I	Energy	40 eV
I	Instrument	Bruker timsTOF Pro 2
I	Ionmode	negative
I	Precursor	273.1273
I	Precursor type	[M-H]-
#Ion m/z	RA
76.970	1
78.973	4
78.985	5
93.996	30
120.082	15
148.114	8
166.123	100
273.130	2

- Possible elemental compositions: C15H18F4 (+0.4 ppm), C12H22N2O3S (-2.0 ppm), C20H18O (-4.3 ppm), C7H20ClFN6O2 (+9.3 ppm); 18 CHNOPSFCl formulas within 10 ppm
- Neutral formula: C12H22N2O3S
- Major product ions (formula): 166.123 C10H16NO-; 148.114 C10H14N-; 120.082 C8H10N-; 93.996 CH4NO2S-; 78.985 CH3O2S-
- Can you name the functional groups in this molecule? amide; sulfonamide
- Write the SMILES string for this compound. CS(=O)(=O)NCCC(=O)NCC1CC2CCC1C2
- So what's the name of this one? N-({bicyclo[2.2.1]heptan-2-yl}methyl)-3-methanesulfonamidopropanamide
